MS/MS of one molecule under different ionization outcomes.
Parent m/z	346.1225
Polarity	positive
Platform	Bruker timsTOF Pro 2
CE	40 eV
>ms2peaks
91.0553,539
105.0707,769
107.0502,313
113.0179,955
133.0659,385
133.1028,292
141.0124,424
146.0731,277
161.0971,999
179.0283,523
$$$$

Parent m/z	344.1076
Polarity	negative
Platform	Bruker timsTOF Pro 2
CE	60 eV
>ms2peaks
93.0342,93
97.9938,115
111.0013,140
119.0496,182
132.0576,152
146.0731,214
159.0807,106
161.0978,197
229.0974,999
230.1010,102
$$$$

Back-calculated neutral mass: 345.1152 from 346.1225 as [M+H]+; 345.1149 from 344.1076 as [M-H]-.
1. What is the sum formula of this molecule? C17H19N3O3S
2. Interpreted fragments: from the [M-H]- precursor, 161.0978 C11H13O-; 159.0807 C11H11O-; 119.0496 C8H7O-; 111.0013 C4H3N2S-; 93.0342 C6H5O-
3. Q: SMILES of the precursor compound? CC1CC1c1ccc(C2CC2C(=O)Nc2nc(CC(N)=O)cs2)o1
